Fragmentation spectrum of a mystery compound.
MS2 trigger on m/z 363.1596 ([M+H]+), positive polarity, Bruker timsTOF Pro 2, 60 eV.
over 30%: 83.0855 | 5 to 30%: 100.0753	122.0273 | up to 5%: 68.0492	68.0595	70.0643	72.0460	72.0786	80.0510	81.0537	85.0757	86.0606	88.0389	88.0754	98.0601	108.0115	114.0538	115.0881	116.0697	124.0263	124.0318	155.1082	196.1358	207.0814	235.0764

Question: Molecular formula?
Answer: C15H26N2O6S
Question: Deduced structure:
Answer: OC(=O)CN(CC1CN(C(=O)C2CCCCC2)CCO1)S(C)(=O)=O
